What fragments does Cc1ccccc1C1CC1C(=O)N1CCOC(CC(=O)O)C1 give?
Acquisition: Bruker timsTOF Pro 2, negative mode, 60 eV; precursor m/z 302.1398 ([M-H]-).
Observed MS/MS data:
Tall, >30%: 115.0553 [C9H7-]
Medium, 5-30%: 129.0710 [C10H9-], 175.0754
Collision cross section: 177.2
